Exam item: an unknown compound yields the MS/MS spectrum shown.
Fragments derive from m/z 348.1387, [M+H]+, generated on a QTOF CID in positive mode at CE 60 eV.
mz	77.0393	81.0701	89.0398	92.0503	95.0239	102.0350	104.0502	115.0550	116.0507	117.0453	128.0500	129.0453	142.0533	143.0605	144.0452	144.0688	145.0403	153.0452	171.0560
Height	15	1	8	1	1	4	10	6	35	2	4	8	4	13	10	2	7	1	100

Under [M+H]+, neutral M equals 348.1387 - 1.0073 = 347.1314 Da.
Of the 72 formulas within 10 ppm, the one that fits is C17H21N3O3S (+3.1 ppm, RDBE 9).
Peak-by-peak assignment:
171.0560 C10H7N2O+, loss of C7H15NO2S
145.0403 C8H5N2O+, loss of C9H17NO2S
143.0605 C9H7N2+, loss of C8H15NO3S
128.0500 C9H6N+, loss of C8H16N2O3S
104.0502 C7H6N+, loss of C10H16N2O3S
77.0393 C6H5+, loss of C11H17N3O3S; phenyl
Substructure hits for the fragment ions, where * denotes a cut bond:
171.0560 *C(=O)c1cnn(-c2ccccc2)c1
143.0605 *c1cnn(-c2ccccc2)c1
77.0393 *c1ccccc1
Compound: 3-(methanesulfonylmethyl)-1-(1-phenyl-1H-pyrazole-4-carbonyl)piperidine. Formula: C17H21N3O3S. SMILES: CS(=O)(=O)CC1CCCN(C(=O)c2cnn(-c3ccccc3)c2)C1.
